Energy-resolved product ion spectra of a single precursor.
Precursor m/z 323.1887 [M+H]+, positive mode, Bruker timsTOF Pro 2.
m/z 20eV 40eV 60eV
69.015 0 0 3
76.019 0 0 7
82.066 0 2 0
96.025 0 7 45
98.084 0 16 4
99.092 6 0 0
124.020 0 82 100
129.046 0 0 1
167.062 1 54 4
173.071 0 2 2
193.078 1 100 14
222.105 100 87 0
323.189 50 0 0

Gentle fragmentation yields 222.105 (C11H13FN3O+) as the main ion, while stronger fragmentation makes 124.020 (C6H3FNO+) the main ion.
Question: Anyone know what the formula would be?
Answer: C16H23FN4O2
Question: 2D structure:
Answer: CCC(C)NC(=O)CN1CCN(C(=O)c2ccncc2F)CC1
